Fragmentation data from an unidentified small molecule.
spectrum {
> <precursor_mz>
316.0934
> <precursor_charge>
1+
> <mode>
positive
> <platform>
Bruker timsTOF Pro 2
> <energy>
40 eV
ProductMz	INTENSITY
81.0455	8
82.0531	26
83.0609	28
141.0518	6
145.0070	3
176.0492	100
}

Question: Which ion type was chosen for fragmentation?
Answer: [M+H]+
Question: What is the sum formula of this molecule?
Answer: C13H15F2N3O2S
Question: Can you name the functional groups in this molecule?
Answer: sulfonamide; benzene ring; imidazole; aryl fluoride
Question: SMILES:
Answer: CC(c1ccc(F)c(F)c1)N(C)S(=O)(=O)c1cn(C)cn1
